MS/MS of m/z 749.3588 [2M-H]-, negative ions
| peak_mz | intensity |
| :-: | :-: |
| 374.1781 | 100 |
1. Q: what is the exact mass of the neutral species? 375.1834
2. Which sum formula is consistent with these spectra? C24H25NO3
3. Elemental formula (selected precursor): C48H49N2O6-
4. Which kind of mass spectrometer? Bruker timsTOF Pro 2
5. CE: 40 eV
6. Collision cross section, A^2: 276.4
